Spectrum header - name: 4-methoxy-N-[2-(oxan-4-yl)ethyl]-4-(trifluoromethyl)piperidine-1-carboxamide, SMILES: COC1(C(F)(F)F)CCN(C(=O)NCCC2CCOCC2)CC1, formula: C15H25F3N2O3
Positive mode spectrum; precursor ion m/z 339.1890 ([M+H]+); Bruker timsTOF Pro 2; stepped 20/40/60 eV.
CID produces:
s over 30%: 132.0627; 152.0688; 184.0950; 210.0743; 339.1893 | m 5 to 30%: 83.0293; 97.0890; 103.0359; 115.0361; 142.0657; 156.1026; 166.0846
Ion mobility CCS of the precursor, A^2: 175.1
